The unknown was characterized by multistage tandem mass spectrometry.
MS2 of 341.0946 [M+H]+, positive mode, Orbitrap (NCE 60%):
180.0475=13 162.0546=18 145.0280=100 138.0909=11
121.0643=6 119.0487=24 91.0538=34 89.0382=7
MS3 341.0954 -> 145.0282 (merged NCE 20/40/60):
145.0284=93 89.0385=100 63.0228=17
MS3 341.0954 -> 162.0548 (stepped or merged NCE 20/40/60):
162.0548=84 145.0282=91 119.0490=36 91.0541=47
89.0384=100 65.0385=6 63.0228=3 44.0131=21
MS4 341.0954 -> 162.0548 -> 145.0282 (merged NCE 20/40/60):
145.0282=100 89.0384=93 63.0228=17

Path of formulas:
C18H17N2O3S+ -(C9H12N2OS)-> C9H5O2+
C18H17N2O3S+ -(C9H9NOS)-> C9H8NO2+ -(H3N)-> C9H5O2+
formula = C18H16N2O3S
smiles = c1c(C)c(C)cc(O)c1NC(=S)NC(=O)c1cc2ccccc2o1
